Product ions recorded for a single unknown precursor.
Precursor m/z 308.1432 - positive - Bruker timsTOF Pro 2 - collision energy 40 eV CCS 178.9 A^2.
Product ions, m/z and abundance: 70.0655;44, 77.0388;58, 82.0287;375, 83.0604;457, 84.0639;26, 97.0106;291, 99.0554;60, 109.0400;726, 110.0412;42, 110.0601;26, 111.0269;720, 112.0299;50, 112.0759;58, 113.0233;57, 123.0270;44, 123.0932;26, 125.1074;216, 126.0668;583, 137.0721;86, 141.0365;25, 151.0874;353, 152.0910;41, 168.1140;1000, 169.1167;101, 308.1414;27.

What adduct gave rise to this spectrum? [M+H]+. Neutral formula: C15H21N3O2S. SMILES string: CC(C)c1nn(C)cc1C(=O)NC(CCO)c1cccs1.
